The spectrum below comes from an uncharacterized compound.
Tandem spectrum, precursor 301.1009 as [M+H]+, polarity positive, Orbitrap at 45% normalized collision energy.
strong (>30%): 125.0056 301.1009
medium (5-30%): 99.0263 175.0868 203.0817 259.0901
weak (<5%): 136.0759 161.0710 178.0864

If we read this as [M+H]+, the neutral should be 301.1009 - 1.0073 = 300.0936 Da.
With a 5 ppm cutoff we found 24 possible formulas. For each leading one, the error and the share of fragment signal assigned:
C7H18FN6O2PS +0.9 ppm, 100%
C16H16N2O2S +1.2 ppm, 100%
C13H17FN2O3S -2.6 ppm, 96%
C14H21O3PS -4.3 ppm, 75%
C15H21ClO2S -4.8 ppm, 75%
Candidate C16H16N2O2S preferred (+1.2 ppm, RDBE 10); candidates such as C7H18FN6O2PS achieve the same coverage only with more heteroatom kinds.
Reading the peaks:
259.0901 C14H15N2OS+, loss of C2H2O
203.0817 C11H11N2O2+, loss of C5H6S
175.0868 C10H11N2O+, loss of C6H6OS
125.0056 C6H5OS+, loss of C10H12N2O
99.0263 C5H7S+, loss of C11H10N2O2
Substructures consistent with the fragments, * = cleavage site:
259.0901 *Cc1cc(NC(=O)c2sccc2C)ccc1N(*)C
203.0817 *C(=O)Nc1ccc2c(c1)CCC(=O)N2C
175.0868 *Nc1ccc2c(c1)CCC(=O)N2C
125.0056 *C(=O)c1sccc1C
Answer: C16H16N2O2S, Cc1ccsc1C(=O)Nc1ccc2c(c1)CCC(=O)N2C
